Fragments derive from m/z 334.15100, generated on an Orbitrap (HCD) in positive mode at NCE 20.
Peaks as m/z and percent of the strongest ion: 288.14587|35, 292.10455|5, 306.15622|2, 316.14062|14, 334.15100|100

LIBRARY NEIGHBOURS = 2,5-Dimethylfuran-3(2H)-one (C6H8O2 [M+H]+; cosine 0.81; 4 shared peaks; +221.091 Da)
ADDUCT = [M+H]+
FORMULA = C15H19N5O4
SMILES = Cc1c(C)n2c3c(=O)n(CC(=O)O)c(=O)n(C)c3nc2n1C(C)C
NAME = 2-(8-isopropyl-1,6,7-trimethyl-2,4-dioxo-1,2,4,8-tetrahydro-3H-imidazo[2,1-f]purin-3-yl)acetic acid
